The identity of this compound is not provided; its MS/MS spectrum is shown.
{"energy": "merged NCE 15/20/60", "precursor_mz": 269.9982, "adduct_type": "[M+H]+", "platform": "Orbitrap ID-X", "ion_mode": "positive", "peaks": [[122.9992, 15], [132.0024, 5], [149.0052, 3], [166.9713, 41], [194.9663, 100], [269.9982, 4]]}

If [M+H]+ is correct, the neutral compound is 269.9982 - 1.0073 = 268.9909 Da.
Candidates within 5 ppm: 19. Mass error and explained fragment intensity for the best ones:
C10H8NO4PS -0.9 ppm, 100%
C11H8ClNO3S -1.6 ppm, 100%
C5H7ClF3NO6 -1.8 ppm, 91%
Although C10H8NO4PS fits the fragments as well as C11H8ClNO3S does, the formula is C11H8ClNO3S (-1.6 ppm, RDBE 8).
Main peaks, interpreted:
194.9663 C9H4ClOS+, loss of glycine (C2H5NO2)
166.9713 C8H4ClS+, loss of C3H5NO3
132.0024 C8H4S+, loss of C3H5ClNO3
Portions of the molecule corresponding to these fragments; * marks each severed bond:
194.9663 *C(=O)c1sc2ccccc2c1Cl
166.9713 *c1sc2ccccc2c1Cl
132.0024 *c1sc2ccccc2c1*
Note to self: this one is O=C(O)CNC(=O)c1sc2ccccc2c1Cl, C11H8ClNO3S.
